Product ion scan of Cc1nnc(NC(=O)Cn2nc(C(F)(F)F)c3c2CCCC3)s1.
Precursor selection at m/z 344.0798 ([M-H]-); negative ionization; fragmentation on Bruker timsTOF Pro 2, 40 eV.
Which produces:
114.014   124 | 159.057   90 | 189.065   72 | 229.061   222 | 271.082   1000 | 344.082   24
CCS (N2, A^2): 178.0
